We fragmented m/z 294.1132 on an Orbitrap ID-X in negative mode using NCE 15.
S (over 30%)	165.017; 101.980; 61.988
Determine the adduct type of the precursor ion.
[M+Cl]-
Provide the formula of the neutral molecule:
C13H17N5O
